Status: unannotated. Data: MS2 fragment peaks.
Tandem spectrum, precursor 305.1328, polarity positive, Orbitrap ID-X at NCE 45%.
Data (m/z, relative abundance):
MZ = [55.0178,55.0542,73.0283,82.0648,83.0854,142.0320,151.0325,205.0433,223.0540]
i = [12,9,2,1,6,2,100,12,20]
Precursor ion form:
[M+H]+
Monoisotopic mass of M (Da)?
304.1245
Write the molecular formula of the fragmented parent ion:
C16H21N2O2S+
Major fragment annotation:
223.0540 C10H11N2O2S+, 205.0433 C10H9N2OS+, 151.0325 C7H7N2S+
m/z 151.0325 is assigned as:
C7H7N2S+
Which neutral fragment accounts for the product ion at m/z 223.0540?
C6H10
Determine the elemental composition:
C16H20N2O2S
How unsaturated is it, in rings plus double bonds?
8
Predicted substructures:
carboxylic acid; thioether; benzene ring; imidazole
Elucidated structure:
c1cccc2c1nc(SCCC(=O)O)n2C1CCCCC1
